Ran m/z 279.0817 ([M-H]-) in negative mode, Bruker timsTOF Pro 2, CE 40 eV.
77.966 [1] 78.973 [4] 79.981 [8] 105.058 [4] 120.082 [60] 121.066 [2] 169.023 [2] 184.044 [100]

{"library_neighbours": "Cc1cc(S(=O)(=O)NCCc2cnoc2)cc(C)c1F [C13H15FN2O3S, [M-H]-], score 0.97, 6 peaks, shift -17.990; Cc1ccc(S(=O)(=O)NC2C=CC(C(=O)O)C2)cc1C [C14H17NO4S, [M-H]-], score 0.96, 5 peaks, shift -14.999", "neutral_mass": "280.0882", "candidate_formulas": "C13H16N2O3S (+2.9 ppm), C10H14F6O2 (-2.9 ppm), C10H14F2N2O5 (+6.8 ppm), C15H14F2O3 (-7.6 ppm); 34 CHNOPSFCl formulas within 10 ppm", "formula": "C13H16N2O3S", "fragments": "184.044 C8H10NO2S-, 79.981 H2NO2S-, 78.973 HNO2S-", "smiles": "CCc1cccc(S(=O)(=O)NCCc2cnoc2)c1"}
